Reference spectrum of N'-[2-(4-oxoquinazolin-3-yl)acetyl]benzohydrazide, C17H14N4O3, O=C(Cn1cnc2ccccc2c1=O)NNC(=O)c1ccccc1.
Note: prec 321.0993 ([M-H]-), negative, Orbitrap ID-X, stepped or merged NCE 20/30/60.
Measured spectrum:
41.9980 / 4 [CNO-]
57.0088 / 3 [CHN2O-]
119.0495 / 3
135.0557 / 22 [C7H7N2O-]
145.0399 / 100 [C8H5N2O-]
161.0348 / 6 [C8H5N2O2-]
185.0347 / 14 [C10H5N2O2-]
321.0983 / 80 [C17H13N4O3-]
